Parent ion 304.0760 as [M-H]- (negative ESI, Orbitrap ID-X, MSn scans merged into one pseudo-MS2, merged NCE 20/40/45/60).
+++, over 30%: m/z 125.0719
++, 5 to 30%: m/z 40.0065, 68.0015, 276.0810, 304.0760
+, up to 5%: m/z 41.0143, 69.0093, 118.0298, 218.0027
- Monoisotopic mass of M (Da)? 305.0834
- Composition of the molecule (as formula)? C14H15N3O3S
- Can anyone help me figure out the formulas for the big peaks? 276.0810 C13H14N3O2S-
- What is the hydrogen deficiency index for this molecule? 9
- Predicted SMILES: CC(C)(C)C(=O)Nc1nnc(-c2ccc3c(c2)OCO3)s1
